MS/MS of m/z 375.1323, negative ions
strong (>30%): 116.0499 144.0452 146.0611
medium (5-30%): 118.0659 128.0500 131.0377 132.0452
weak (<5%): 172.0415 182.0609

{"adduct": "[M-H]-", "formula": "C20H19F3N2O2", "precursor_ion": "C20H18F3N2O2-", "smiles": "O=C1Nc2ccccc2C1CC(=O)N(CCC(F)(F)F)Cc1ccccc1", "instrument": "Bruker timsTOF Pro 2", "collision_energy": "60 eV", "ccs": "190.5"}
